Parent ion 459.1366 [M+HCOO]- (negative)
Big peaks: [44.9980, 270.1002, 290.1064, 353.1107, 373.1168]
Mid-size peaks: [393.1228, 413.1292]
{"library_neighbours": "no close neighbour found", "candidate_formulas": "C17H20F6N2O3 (+1.4 ppm), C14H25Cl2F5N4 (+1.8 ppm), C20H19F5N2O2 (+4.2 ppm); 89 CHNOPSFCl formulas within 5 ppm", "formula": "C17H20F6N2O3", "class": "Benzene and substituted derivatives / Benzoic acids and derivatives", "smiles": "FC(F)(F)COc1ccc(OCC(F)(F)F)cc1C(=O)NCC1CCCCN1", "name": "flecainide", "instrument": "Orbitrap ID-X", "collision_energy": "20% (normalized)"}
